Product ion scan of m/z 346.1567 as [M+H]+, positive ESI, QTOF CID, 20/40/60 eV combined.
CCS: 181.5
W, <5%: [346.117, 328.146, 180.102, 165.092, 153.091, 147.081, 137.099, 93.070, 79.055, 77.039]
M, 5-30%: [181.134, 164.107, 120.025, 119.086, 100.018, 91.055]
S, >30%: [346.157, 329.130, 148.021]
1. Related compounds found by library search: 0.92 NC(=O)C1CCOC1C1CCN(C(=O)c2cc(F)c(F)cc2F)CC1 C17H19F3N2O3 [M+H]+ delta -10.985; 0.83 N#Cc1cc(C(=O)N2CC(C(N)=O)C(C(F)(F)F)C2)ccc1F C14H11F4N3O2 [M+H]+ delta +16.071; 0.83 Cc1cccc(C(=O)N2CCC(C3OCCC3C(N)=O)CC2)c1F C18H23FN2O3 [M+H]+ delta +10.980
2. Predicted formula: C18H20FN3O3
3. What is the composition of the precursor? C18H21FN3O3+
4. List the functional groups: amide; nitrile; benzene ring; piperidine; aryl fluoride
5. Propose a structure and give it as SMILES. N#Cc1cc(C(=O)N2CCC(C3OCCC3C(N)=O)CC2)ccc1F
